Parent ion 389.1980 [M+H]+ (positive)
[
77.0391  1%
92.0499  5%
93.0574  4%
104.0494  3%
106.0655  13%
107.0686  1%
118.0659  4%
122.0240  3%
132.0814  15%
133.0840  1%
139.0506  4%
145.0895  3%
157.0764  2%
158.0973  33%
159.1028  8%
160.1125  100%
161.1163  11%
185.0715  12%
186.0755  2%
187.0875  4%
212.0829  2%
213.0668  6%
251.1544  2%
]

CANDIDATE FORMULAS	C16H30F2O8 (-0.4 ppm), C23H24N4O2 (+2.1 ppm), C12H32N6O4S2 (-5.0 ppm), C17H28F4O5 (+8.9 ppm); 88 CHNOPSFCl formulas within 10 ppm
FORMULA	C23H24N4O2
RDBE	14
GROUPS	amide; aniline nitrogen; benzene ring; pyridine; piperidine
SMILES	O=C(NC1CCN(c2ccccc2)CC1)c1ncccc1OCc1ccncc1
NAME	N-(1-phenylpiperidin-4-yl)-3-[(pyridin-4-yl)methoxy]pyridine-2-carboxamide
INSTRUMENT	Bruker timsTOF Pro 2
COLLISION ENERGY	40 eV
CCS	190.7
